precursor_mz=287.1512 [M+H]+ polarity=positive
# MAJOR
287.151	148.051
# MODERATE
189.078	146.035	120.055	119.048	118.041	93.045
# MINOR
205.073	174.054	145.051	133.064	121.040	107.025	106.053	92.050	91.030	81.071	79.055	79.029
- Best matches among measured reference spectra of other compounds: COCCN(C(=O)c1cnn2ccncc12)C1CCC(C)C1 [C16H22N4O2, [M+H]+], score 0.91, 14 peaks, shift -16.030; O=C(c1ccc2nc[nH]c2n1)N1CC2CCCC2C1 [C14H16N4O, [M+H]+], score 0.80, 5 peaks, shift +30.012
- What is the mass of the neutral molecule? 286.1430
- Formulas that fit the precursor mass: C7H20ClFN8O (+2.3 ppm), C13H23N2O3P (-2.5 ppm), C15H18N4O2 (+3.3 ppm), C15H26OS2 (+4.9 ppm), C10H24FN2O4P (-6.5 ppm); 22 CHNOPSFCl formulas within 10 ppm
- Anyone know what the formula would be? C15H18N4O2
- Major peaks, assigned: 148.051 C7H6N3O+; 146.035 C7H4N3O+; 119.048 C8H7O+
- SMILES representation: O=C(c1cnn2ccncc12)N1CCOCC12CCCC2
- Compound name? 6-{pyrazolo[1,5-a]pyrazine-3-carbonyl}-9-oxa-6-azaspiro[4.5]decane
- Instrument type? Bruker timsTOF Pro 2
- Which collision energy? stepped 20/40/60 eV
